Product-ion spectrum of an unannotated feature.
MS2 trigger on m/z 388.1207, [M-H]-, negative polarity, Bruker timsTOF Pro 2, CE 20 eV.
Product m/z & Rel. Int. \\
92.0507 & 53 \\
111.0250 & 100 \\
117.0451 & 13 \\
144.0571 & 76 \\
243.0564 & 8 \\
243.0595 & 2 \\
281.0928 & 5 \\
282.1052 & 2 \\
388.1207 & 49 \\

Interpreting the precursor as [M-H]- gives M = 388.1207 + 1.0073, i.e. 389.1280 Da.
Q: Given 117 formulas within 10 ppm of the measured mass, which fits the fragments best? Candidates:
C16H17ClFN9 +0.1 ppm, 100%
C21H16FN5O2 -2.1 ppm, 100%
C14H21F2N7S2 +3.0 ppm, 100%
Fragment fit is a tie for C21H16FN5O2 and C16H17ClFN9. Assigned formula C21H16FN5O2 (-2.1 ppm, RDBE 16).
Annotated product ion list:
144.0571 C8H6N3-, loss of C13H9FN2O2
117.0451 C7H5N2-, loss of C14H10FN3O2
111.0250 C6H4FO-, loss of C15H11N5O
92.0507 C6H6N-, loss of C15H9FN4O2
Output: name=N-{[2-(3-fluorophenoxy)pyridin-3-yl]methyl}-2-phenyl-2H-1,2,3-triazole-4-carboxamide; formula=C21H16FN5O2; smiles=O=C(NCc1cccnc1Oc1cccc(F)c1)c1cnn(-c2ccccc2)n1
